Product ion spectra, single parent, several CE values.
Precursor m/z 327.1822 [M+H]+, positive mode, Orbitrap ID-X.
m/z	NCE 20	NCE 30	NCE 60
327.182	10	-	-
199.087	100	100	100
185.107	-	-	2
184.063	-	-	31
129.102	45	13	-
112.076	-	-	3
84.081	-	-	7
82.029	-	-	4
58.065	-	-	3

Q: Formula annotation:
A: C18H22N4O2
Q: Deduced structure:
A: CCc1cc(NC(=O)N2CCCC(C(N)=O)C2)c2ccccc2n1
